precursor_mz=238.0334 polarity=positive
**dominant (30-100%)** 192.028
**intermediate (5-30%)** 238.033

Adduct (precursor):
[M+H]+
Best-fit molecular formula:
C11H8FNO2S
Annotated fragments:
192.028 C10H7FNS+
Can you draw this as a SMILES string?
O=C(O)Cc1csc(-c2ccc(F)cc2)n1
Instrument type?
Orbitrap ID-X
Collision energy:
NCE 20%
